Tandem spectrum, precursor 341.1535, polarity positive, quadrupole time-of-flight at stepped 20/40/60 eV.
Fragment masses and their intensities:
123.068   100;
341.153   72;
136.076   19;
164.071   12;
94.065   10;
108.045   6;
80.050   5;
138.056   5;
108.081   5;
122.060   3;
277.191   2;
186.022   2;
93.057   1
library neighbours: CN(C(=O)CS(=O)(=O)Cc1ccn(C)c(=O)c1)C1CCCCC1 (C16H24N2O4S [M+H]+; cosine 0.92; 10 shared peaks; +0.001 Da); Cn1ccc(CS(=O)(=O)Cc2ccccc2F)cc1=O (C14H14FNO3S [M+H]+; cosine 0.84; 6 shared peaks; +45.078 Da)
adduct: [M+H]+
formula: C16H24N2O4S
smiles: Cn1ccc(CS(=O)(=O)CC(=O)NCC2CCCCC2)cc1=O
